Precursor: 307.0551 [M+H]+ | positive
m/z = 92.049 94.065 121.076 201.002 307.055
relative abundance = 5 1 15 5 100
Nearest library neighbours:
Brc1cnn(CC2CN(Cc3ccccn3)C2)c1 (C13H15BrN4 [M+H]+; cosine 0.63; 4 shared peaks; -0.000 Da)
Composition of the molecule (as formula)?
C13H15BrN4
Propose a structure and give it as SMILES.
Brc1cnn(CC2CN(Cc3cccnc3)C2)c1
MS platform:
Orbitrap ID-X
Which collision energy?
NCE 20%
